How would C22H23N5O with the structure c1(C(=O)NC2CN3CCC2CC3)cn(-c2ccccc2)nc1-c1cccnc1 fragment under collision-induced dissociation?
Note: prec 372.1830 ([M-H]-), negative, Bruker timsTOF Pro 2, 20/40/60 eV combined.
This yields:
strong (>30%): 220.088 [C14H10N3-] 372.185 [C22H22N5O-]
medium (5-30%): 116.050 143.062 [C9H7N2-]
CCS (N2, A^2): 200.3
